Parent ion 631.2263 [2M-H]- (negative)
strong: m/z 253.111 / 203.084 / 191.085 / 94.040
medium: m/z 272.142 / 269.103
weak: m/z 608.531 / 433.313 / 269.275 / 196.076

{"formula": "C15H16N4O4", "name": "2-[3-(2-oxo-1,2,5,6,7,8-hexahydroquinoline-3-amido)-1H-pyrazol-1-yl]acetic acid", "smiles": "O=C(O)Cn1ccc(NC(=O)c2cc3c([nH]c2=O)CCCC3)n1", "instrument": "Bruker timsTOF Pro 2", "collision_energy": "60 eV", "ccs": "210.7"}
